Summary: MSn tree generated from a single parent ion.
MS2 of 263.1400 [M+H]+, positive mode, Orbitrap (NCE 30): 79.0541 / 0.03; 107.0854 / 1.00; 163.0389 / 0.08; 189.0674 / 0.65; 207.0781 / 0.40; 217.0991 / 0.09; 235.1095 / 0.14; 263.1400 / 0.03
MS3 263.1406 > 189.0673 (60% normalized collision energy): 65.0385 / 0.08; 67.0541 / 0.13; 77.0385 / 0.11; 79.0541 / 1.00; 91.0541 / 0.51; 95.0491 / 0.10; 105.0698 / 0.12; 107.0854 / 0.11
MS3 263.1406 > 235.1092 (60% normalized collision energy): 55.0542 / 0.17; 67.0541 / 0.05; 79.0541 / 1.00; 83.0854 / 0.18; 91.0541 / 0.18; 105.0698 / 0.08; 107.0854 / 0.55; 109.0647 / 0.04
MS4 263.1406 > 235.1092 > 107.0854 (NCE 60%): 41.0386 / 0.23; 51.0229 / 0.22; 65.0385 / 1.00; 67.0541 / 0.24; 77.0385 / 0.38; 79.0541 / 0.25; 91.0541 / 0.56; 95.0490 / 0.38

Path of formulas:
C12H24O4P+ -(C4H10O)-> C8H14O3P+
C12H24O4P+ -(C2H4)-> C10H20O4P+ -(C2H9O4P)-> C8H11+
Q: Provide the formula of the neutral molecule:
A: C12H23O4P
Q: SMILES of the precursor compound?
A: CCOP(=O)(CC(=O)C1CCCCC1)OCC
